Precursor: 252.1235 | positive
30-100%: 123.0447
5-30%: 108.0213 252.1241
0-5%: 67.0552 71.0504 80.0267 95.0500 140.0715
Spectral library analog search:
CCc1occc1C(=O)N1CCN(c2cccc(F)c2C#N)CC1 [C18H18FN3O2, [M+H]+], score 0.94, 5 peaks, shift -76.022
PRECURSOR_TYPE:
[M+H]+
Based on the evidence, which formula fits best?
C13H17NO4
What's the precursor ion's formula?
C13H18NO4+
Q: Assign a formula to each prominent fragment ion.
123.0447 C7H7O2+, 108.0213 C6H4O2+, 80.0267 C5H4O+
Suggested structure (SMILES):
c1(CC)occc1C(=O)NC1CC(CC(=O)O)C1
Instrument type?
Bruker timsTOF Pro 2
Which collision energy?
stepped 20/40/60 eV
Collision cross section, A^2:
157.3
